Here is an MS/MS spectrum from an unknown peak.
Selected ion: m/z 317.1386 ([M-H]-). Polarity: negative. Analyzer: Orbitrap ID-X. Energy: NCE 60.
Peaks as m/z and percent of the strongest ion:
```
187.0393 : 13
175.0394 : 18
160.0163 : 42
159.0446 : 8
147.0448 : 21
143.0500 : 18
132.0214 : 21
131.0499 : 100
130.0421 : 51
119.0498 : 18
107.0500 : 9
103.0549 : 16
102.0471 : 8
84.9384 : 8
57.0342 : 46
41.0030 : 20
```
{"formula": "C18H22O5", "name": "(S,E)-Zearalenone", "smiles": "CC1CCCC(=O)CCCC=Cc2cc(O)cc(O)c2C(=O)O1", "reported_from": "Gibberella zeae, Fusarium roseum and 5 more"}
